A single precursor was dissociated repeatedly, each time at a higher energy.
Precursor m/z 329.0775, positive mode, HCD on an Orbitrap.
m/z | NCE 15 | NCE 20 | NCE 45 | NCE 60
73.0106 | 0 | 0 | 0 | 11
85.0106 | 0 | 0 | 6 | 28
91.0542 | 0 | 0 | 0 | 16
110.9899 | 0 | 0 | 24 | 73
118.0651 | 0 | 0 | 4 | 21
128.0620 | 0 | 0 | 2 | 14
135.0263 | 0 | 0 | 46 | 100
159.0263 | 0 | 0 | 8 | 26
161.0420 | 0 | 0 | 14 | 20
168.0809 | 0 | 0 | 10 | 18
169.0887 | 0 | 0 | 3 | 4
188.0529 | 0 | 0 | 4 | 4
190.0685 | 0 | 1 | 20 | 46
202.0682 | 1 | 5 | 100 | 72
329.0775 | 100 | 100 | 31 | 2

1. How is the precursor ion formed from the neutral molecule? [M+H]+
2. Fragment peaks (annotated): 202.0682 C12H12NS+; 190.0685 C11H12NS+; 159.0263 C10H7S+; 110.9899 C5H3OS+; 91.0542 C7H7+; 85.0106 C4H5S+
3. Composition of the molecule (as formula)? C17H16N2OS2
4. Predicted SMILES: Cc1ccccc1-c1nc(C)c(CNC(=O)c2ccsc2)s1
